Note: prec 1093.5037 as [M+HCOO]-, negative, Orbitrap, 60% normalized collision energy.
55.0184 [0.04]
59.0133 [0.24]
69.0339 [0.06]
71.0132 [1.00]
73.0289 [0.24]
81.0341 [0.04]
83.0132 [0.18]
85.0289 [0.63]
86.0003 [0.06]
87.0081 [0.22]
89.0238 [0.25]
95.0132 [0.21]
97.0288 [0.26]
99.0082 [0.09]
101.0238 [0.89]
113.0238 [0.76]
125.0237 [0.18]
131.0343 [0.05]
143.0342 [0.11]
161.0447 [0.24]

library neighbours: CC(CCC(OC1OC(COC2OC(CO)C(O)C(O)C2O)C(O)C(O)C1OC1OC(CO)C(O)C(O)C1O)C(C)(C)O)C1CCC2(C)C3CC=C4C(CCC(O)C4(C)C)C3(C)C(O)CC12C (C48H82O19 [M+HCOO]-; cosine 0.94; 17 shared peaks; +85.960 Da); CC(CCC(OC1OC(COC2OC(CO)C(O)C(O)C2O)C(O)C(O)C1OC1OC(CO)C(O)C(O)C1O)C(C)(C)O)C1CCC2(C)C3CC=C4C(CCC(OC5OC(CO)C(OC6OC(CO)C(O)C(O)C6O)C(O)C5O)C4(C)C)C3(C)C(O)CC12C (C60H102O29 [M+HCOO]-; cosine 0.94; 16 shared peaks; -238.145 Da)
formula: C50H80O23
class: Lipids and lipid-like molecules > Steroids and steroid derivatives
np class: Terpenoids; Steroids; Spirostane steroids
smiles: CC1CCC2(OC1)OC1CC3C4CCC5CC(OC6OC(CO)C(OC7OC(CO)C(O)C(OC8OCC(O)C(O)C8O)C7OC7OC(CO)C(O)C(O)C7O)C(O)C6O)CCC5(C)C4CC(=O)C3(C)C1C2C
name: Terrestrosin D
